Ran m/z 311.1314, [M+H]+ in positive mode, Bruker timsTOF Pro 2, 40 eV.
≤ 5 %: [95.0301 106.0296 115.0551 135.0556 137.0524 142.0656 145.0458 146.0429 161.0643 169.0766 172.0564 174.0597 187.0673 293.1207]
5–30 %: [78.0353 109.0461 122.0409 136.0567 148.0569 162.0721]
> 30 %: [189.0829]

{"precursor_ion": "C17H16FN4O+", "fragments": "189.0829 C11H10FN2+; 135.0556 C7H7N2O+; 109.0461 C7H6F+", "diagnostic_ions": "109.0461 = fluorobenzyl", "formula": "C17H15FN4O", "groups": "amide; benzene ring; pyridine; pyrazole; aryl fluoride", "smiles": "O=C(NCCc1ccn(-c2ccc(F)cc2)n1)c1ccccn1"}
